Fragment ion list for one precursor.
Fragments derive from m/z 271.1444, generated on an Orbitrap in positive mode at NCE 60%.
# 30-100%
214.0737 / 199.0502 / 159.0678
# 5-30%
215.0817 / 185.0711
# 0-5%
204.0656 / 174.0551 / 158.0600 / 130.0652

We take [M+H]+, so the intact neutral weighs 271.1444 - 1.0073 = 270.1371 Da.
5 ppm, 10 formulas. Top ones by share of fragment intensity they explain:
C8H20ClFN6O 0.0 ppm, 79%
C7H20FN6O2P +0.7 ppm, 42%
C16H18N2O2 +1.1 ppm, 99%
C9H18N8S -1.4 ppm, 2%
C11H19ClN6 +4.3 ppm, 7%
Top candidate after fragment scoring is C16H18N2O2 at +1.1 ppm with RDBE 9.
Taking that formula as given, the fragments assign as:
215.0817 C12H11N2O2+, loss of C4H8
214.0737 C12H10N2O2+, loss of C4H9
199.0502 C11H7N2O2+, loss of C5H12
185.0711 C11H9N2O+, loss of C5H10O
159.0678 C10H9NO+, loss of C6H10NO
158.0600 C10H8NO+, loss of C6H11NO
130.0652 C9H8N+, loss of C7H11NO2
Substructures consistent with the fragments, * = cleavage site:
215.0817 *C1NC(=O)c2c1n(C)c1ccccc1c2=O
214.0737 *C1NC(=O)c2c1n(C)c1ccccc1c2=O
159.0678 *c1c(*)n(C)c2ccccc2c1=O
158.0600 *c1c(*)n(C)c2ccccc2c1=O
Structure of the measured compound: Quinolactacin A, C16H18N2O2, CCC(C)C1NC(=O)c2c1n(C)c1ccccc1c2=O.
Stereochemical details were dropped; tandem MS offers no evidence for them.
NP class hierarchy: Alkaloids; Anthranilic acid alkaloids
